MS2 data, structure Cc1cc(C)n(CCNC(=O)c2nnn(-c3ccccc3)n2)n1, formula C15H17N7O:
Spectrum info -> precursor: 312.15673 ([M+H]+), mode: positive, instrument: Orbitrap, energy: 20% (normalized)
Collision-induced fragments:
109.07587(13)
166.09745(100)
179.10535(31)
284.15106(29)
312.15539(6)
